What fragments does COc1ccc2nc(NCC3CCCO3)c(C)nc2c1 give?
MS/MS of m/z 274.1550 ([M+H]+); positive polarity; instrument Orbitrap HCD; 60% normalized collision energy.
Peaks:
41.038 8 C3H5+
43.018 33 C2H3O+
55.054 10 C4H7+
57.070 26 C4H9+
67.054 51 C5H7+
85.064 19 C5H9O+
95.049 12
95.060 13
109.039 19
117.021 8
127.050 17
173.071 100 C10H9N2O+
174.066 18 C9H8N3O+
175.074 12 C9H9N3O+
189.090 8 C10H11N3O+
190.098 25 C10H12N3O+
